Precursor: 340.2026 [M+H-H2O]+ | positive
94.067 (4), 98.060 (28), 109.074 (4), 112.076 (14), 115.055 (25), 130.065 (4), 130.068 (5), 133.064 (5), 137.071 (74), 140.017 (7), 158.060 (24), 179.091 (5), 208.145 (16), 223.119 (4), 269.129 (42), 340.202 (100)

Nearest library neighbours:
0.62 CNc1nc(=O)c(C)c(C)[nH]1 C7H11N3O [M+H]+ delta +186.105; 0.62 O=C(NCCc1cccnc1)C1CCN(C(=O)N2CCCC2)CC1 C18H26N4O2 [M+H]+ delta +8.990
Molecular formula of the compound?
C20H27N3O3
For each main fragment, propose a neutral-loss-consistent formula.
269.129 C16H17N2O2+; 158.060 C10H8NO+; 137.071 C7H9N2O+; 115.055 C9H7+; 98.060 C5H8NO+
Which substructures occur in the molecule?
amide, alcohol, urea, benzene ring, piperidine, pyrrolidine
Can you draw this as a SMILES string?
O=C(NC1c2ccccc2CC1O)C1CCN(C(=O)N2CCCC2)CC1
Best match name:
N-(2-hydroxy-2,3-dihydro-1H-inden-1-yl)-1-(pyrrolidine-1-carbonyl)piperidine-4-carboxamide
Which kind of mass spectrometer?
Bruker timsTOF Pro 2
Collision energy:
stepped 20/40/60 eV
Collision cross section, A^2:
178.5
